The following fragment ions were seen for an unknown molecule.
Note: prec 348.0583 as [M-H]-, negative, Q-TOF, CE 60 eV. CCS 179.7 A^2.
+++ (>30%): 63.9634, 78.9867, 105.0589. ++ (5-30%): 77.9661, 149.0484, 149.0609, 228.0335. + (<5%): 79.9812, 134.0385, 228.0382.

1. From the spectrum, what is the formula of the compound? C13H19NO6S2
2. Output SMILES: c1(C(=O)OC)ccc(C)c(S(=O)(=O)NCCCS(C)(=O)=O)c1
